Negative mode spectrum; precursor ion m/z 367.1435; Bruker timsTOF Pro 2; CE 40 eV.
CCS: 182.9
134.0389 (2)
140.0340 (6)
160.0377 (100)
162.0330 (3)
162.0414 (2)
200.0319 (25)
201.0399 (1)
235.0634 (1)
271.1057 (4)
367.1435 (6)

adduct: [M-H]-
candidate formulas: C19H20F4N2O (-1.1 ppm), C16H27ClF2N2OS (+1.9 ppm), C19H20N4O4 (+6.3 ppm), C21H21FN2O3 (-7.7 ppm); 84 CHNOPSFCl formulas within 10 ppm
formula: C19H20F4N2O
fragments: 160.0377 C7H5F3N-
groups: amide, secondary amine, benzene ring, trifluoromethyl, aryl fluoride
smiles: c1(NC(=O)CNC(c2ccc(F)cc2)C(C)C)ccccc1C(F)(F)F
name: 2-{[1-(4-fluorophenyl)-2-methylpropyl]amino}-N-[2-(trifluoromethyl)phenyl]acetamide
